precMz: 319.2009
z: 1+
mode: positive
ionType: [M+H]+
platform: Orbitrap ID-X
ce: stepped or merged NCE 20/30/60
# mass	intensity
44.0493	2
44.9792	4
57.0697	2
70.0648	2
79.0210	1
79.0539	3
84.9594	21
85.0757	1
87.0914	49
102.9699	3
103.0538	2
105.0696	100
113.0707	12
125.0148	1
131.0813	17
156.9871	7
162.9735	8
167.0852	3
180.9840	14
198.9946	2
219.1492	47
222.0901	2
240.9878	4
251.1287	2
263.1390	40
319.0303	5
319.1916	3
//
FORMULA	C18H26N2O3
SMILES	CC(C(=O)N1CCN(C(=O)OC(C)(C)C)CC1)c1ccccc1
